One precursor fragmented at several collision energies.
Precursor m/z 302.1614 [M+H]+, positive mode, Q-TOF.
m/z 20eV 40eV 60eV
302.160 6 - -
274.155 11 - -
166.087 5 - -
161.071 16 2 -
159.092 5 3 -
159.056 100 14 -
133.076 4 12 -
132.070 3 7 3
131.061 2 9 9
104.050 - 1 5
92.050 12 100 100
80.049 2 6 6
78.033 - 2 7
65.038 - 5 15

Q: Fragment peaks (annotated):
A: 92.050 C6H6N+; 65.038 C5H5+
Q: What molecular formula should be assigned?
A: C15H19N5O2
Q: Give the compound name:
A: 5-methyl-4-{1-[(pyridin-2-yl)methyl]-1H-1,2,3-triazole-4-carbonyl}-1,4-oxazepane
Q: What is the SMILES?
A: CC1CCOCCN1C(=O)c1cn(Cc2ccccn2)nn1
